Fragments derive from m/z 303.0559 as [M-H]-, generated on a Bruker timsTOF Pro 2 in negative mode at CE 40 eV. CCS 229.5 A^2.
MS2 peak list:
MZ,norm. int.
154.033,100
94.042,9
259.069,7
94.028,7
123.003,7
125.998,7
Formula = C13H12N4O3S
Smiles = O=C(O)C1CCCN1C(=O)c1csc(-c2ncccn2)n1
